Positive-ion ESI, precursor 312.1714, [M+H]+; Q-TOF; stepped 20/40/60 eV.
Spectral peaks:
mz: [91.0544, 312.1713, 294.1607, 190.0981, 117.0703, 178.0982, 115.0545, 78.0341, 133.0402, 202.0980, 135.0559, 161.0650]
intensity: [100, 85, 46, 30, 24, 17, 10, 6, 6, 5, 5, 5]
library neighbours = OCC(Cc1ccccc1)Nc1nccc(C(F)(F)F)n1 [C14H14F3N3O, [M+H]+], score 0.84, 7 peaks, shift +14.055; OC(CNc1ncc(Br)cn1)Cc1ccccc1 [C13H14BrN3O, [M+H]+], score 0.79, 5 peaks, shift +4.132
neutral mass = 311.1634
formula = C18H21N3O2
diagnostic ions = 91.0544 = benzyl/tropylium
rdbe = 10
smiles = C(O)(CNc1ccc(C(=O)NCC=C)cn1)Cc1ccccc1
name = 6-[(2-hydroxy-3-phenylpropyl)amino]-N-(prop-2-en-1-yl)pyridine-3-carboxamide
